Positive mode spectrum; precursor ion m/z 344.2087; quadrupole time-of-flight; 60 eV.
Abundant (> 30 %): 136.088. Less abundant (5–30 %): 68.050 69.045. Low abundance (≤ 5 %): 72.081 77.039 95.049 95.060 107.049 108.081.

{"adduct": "[M+H]+", "neutral_mass": "343.2008", "precursor_ion": "C18H26N5O2+", "formula": "C18H25N5O2", "rdbe": "9", "smiles": "Cc1nc2n(n1)CCCC2NC(=O)NC(C)C(C)Oc1ccccc1"}
